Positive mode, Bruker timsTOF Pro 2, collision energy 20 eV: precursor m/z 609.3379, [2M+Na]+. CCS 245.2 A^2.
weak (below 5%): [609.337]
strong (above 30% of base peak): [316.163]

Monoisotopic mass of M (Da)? 293.1739
Give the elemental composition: C15H23N3O3
Parent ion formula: C30H46N6NaO6+
